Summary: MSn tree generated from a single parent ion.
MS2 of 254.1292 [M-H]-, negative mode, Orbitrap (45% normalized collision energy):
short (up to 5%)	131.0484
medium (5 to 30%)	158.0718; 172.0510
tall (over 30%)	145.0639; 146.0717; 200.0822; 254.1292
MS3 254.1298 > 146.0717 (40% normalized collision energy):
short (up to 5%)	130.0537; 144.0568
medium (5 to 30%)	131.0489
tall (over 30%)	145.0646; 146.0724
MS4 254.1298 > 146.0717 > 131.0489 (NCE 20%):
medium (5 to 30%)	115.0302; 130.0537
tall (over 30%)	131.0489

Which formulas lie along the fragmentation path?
C15H16N3O- -(C7H8O)-> C8H8N3- -(CH3)-> C7H5N3-
From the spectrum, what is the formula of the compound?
C15H17N3O
SMILES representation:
Cc1nc2ccc(NC(=O)C3CC4CC4C3)cc2[nH]1
